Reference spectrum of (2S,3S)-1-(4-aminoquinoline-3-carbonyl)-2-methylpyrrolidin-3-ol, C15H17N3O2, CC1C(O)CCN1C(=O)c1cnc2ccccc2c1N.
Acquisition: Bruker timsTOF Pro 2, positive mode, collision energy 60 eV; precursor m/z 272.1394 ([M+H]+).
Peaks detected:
(75.0237,3)
(77.0394,3) = C6H5+
(84.0818,3) = C5H10N+
(89.0398,11)
(101.0395,15)
(102.0346,19)
(116.0503,30)
(128.0502,100) = C9H6N+
(129.0471,37)
(130.0439,5)
(142.0532,4) = C9H6N2+
(143.0612,5) = C9H7N2+
(171.0565,28) = C10H7N2O+
Collision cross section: 163.4
